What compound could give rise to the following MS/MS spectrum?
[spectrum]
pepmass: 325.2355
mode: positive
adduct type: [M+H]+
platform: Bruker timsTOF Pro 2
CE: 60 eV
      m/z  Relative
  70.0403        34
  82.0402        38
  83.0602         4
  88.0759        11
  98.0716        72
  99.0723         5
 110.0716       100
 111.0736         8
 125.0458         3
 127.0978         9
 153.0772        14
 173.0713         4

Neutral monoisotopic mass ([M+H]+): 325.2355 - 1.0073 = 324.2282 Da
Within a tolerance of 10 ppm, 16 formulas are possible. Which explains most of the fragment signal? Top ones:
C15H28N6O2 +2.6 ppm, 94%
C19H32O4 -5.7 ppm, 81%
C20H28N4 -9.8 ppm, 89%
No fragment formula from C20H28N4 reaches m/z 153.0772, yet C15H28N6O2 explains it as C6H9N4O+.
C15H28N6O2 was retained as the molecular formula: +2.6 ppm, RDBE 5, best fragment agreement.
Fragment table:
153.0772 C6H9N4O+, loss of C9H20N2O
110.0716 C5H8N3+, loss of C10H21N3O2
98.0716 C4H8N3+, loss of C11H21N3O2
82.0402 C3H4N3+, loss of C12H25N3O2
70.0403 C2H4N3+, loss of C13H25N3O2
Our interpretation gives 3-[(4-ethyl-4H-1,2,4-triazol-3-yl)methyl]-1-[2-methyl-2-(morpholin-4-yl)butyl]urea (C15H28N6O2): CCn1cnnc1CNC(=O)NCC(C)(CC)N1CCOCC1
